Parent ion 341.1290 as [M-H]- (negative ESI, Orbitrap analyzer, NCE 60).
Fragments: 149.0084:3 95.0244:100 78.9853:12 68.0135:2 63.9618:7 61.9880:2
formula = C14H22N4O4S
smiles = CN(CC(=O)NC1CCC(Oc2ncccn2)CC1)S(C)(=O)=O
